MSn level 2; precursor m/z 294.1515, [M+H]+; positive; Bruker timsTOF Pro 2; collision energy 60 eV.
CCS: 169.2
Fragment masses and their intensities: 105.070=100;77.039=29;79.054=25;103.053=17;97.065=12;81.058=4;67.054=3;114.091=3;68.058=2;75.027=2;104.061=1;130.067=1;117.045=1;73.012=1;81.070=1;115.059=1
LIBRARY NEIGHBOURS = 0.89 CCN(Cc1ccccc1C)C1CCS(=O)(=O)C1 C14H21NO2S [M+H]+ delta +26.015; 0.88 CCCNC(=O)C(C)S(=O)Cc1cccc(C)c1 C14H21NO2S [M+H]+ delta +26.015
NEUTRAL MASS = 293.1449
FORMULA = C16H23NO2S
PRECURSOR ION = C16H24NO2S+
DIAGNOSTIC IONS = 77.039 = phenyl
SMILES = CSC1(CNC(=O)Cc2cccc(C)c2)CCOCC1
